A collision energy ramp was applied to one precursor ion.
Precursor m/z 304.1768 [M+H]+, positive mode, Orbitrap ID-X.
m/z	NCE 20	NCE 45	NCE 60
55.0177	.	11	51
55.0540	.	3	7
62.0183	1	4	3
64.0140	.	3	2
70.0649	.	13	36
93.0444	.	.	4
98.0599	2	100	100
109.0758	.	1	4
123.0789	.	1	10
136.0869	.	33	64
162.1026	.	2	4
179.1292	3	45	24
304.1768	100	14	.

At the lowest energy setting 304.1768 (C15H22N5O2+) is the base peak; at the highest, 98.0599 (C5H8NO+) is.
Predicted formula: C15H21N5O2
In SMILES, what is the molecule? c1cc(N2CCN(C(=O)C3CCCC(=O)N3)CC2)nc(C)n1
